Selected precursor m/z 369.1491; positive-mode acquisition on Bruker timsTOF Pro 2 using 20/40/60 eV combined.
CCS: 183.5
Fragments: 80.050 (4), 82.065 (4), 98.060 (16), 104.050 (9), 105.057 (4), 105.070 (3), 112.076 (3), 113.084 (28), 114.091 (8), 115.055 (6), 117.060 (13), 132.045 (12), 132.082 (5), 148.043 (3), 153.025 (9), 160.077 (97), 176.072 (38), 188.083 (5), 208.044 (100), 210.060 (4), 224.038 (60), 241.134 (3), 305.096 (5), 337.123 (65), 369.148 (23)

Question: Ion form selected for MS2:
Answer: [M+H]+
Question: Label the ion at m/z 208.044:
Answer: C10H10NO2S+
Question: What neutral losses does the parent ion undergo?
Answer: CH4O (methanol) to 337.123
Question: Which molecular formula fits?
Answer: C17H24N2O5S
Question: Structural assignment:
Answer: COCC1CC(OC)CN1S(=O)(=O)c1ccc(N2CCCC2=O)cc1
Question: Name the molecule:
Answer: 1-(4-{[(2S,4S)-4-methoxy-2-(methoxymethyl)pyrrolidin-1-yl]sulfonyl}phenyl)pyrrolidin-2-one
